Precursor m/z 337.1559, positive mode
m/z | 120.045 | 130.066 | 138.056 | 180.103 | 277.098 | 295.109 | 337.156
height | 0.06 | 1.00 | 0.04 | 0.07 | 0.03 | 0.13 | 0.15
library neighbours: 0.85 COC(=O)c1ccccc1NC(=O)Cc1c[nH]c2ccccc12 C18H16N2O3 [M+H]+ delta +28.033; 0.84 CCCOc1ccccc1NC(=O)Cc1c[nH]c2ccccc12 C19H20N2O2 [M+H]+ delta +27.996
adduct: [M+H]+
formula: C20H20N2O3
fragments: 295.109 C17H15N2O3+, 180.103 C10H14NO2+, 138.056 C7H8NO2+, 130.066 C9H8N+, 120.045 C7H6NO+
diagnostic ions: 130.066 = indolylmethyl (quinolinium)
groups: ester, amide, benzene ring, indole
smiles: [nH]1cc(CC(=O)Nc2ccc(C(=O)OCCC)cc2)c2ccccc12
instrument: Bruker timsTOF Pro 2
collision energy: 20 eV
